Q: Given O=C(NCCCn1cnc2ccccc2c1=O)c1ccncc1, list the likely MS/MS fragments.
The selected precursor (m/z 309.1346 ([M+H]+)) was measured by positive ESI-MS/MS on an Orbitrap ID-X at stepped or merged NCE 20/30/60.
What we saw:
163.087[100]|106.028[89]|309.135[21]|135.055[14]|78.034[7]|147.055[5]
